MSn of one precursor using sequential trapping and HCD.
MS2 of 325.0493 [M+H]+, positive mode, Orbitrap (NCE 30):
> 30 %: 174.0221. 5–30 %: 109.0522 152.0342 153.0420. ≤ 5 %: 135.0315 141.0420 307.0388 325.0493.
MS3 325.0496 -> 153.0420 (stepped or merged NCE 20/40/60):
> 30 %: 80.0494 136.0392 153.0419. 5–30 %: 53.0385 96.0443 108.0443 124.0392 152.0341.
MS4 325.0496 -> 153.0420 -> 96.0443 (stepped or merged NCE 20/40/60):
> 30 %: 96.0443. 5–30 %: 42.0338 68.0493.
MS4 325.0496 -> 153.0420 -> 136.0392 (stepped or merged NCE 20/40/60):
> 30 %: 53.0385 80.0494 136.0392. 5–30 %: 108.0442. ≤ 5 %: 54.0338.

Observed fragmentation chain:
C13H13N2O6S+ -(C6H6NO3S)-> C7H7NO3+ -(C2HO2)-> C5H6NO+
C13H13N2O6S+ -(C6H6NO3S)-> C7H7NO3+ -(HO)-> C7H6NO2+
1. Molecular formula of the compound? C13H12N2O6S
2. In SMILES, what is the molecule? COc1cncc(S(=O)(=O)Nc2ccc(C(=O)O)cc2O)c1
